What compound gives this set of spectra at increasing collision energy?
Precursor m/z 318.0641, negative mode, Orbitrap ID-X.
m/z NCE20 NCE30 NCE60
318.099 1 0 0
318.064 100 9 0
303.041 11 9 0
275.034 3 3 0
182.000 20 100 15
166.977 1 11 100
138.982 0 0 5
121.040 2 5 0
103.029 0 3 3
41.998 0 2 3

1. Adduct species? [M-H]-
2. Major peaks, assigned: 303.041 C14H10ClN3O3-; 182.000 C8H5ClNO2-
3. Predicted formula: C15H14ClN3O3
4. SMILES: COc1cc(Cl)c(C=NNC(=O)c2ccncc2)cc1OC
